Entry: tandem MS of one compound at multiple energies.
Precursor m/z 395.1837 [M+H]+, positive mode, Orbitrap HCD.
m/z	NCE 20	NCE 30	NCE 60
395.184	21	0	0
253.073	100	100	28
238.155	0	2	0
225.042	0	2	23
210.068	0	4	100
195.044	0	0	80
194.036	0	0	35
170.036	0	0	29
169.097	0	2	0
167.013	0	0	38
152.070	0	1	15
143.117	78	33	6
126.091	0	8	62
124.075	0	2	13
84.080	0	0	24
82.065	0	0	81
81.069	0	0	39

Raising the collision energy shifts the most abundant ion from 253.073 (C12H14ClN2O2+) to 210.068 (C11H13ClNO+).
Formula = C19H27ClN4O3
Smiles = COc1ccc(Cl)cc1N1CCC(NC(=O)N2CCC(CC(N)=O)CC2)C1
